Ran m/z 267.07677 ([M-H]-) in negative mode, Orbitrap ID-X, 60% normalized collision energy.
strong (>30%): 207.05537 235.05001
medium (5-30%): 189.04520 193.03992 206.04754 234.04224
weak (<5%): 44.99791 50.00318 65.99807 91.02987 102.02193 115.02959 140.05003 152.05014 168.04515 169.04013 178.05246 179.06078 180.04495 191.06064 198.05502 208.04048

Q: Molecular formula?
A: C15H12N2O3
Q: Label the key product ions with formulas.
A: 235.05001 C14H7N2O2-; 234.04224 C14H6N2O2-; 207.05537 C13H7N2O-; 206.04754 C13H6N2O-; 189.04520 C13H5N2-; 179.06078 C12H7N2-
Q: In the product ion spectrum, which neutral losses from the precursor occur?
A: CH4O (methanol) to 235.05001
Q: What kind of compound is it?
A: Isoquinolones and derivatives
Q: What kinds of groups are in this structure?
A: ester; methoxy; benzene ring; pyridine
Q: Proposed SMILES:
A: c1ccc(-c2c(C(=O)OC)[nH]c(=O)c3ccccc23)[nH]1
